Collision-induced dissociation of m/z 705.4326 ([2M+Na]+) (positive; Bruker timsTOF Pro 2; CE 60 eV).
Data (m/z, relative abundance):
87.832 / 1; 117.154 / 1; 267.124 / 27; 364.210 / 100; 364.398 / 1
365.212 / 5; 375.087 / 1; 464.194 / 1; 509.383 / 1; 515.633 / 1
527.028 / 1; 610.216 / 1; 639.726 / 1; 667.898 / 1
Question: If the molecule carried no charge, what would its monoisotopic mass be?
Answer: 341.2216
Question: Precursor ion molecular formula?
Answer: C38H54N10NaO2+
Question: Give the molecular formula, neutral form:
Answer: C19H27N5O
Question: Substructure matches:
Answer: amide, tertiary amine, benzene ring, piperidine
Question: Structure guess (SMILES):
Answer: CC(C)CN(C(=O)c1ncn(-c2ccccc2)n1)C1CCN(C)CC1
